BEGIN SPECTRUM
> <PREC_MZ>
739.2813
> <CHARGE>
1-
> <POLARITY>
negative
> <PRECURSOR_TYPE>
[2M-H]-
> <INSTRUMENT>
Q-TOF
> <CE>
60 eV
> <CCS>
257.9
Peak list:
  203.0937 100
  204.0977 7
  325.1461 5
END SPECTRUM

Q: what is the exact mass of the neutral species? 370.1441. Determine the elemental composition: C19H19FN4O3. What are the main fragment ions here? 203.0937 C10H11N4O-. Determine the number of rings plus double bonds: 12. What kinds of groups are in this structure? carboxylic acid, amide, benzene ring, pyrazole, pyrimidine, aryl fluoride. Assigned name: 2-(4-fluorophenyl)-3-({2,5,7-trimethylpyrazolo[1,5-a]pyrimidin-3-yl}formamido)propanoic acid. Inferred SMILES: Cc1cc(C)n2nc(C)c(C(=O)NCC(C(=O)O)c3ccc(F)cc3)c2n1.
